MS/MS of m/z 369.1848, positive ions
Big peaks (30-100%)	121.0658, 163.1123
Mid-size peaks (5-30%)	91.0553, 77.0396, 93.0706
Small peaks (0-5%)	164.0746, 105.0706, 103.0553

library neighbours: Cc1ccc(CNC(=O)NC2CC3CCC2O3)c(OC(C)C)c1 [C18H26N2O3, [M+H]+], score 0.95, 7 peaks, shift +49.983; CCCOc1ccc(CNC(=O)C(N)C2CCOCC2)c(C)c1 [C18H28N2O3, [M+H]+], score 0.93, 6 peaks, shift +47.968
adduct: [M+H]+
formula: C18H28N2O4S
fragments: 163.1123 C11H15O+; 121.0658 C8H9O+; 93.0706 C7H9+; 91.0553 C7H7+; 77.0396 C6H5+
smiles: Cc1ccc(CNC(=O)NC2CCC(C)S(=O)(=O)C2)c(OC(C)C)c1
instrument: Bruker timsTOF Pro 2
collision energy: 20/40/60 eV combined
ccs: 260.1
